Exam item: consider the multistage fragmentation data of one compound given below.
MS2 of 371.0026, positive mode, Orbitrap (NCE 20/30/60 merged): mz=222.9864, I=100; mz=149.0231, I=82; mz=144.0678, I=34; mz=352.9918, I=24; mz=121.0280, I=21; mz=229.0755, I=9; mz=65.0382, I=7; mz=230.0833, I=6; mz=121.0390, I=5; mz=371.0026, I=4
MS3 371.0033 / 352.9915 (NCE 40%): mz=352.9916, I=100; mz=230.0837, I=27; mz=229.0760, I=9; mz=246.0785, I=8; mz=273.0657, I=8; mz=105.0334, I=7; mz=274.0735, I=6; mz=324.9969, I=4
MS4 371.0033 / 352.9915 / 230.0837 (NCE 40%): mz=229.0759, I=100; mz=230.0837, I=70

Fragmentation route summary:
C17H12BrN2O3+, minus H2O gives C17H10BrN2O2+, minus CBrO2 gives C16H10N2+
Q: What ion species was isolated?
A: [M+H]+
Q: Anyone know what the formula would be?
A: C17H11BrN2O3
Q: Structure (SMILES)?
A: O=C(O)c1ccccc1C(=O)Nc1ccc(Br)c2cccnc12
Q: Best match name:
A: 2-[(5-bromoquinolin-8-yl)carbamoyl]benzoic acid
